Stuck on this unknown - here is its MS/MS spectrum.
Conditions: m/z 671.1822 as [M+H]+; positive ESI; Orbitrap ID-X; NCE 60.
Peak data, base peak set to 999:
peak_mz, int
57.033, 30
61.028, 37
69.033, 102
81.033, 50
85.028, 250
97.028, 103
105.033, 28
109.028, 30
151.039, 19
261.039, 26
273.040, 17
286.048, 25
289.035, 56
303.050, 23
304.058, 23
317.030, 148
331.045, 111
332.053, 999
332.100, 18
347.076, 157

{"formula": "C29H34O18", "smiles": "COc1cc(-c2oc3cc(O)c(OC)c(O)c3c(=O)c2OC2OC(COC3OC(CO)C(O)C(O)C3O)C(O)C(O)C2O)ccc1O", "name": "Spinacetin 3-gentiobioside", "reported_from": "Spinacia oleracea"}
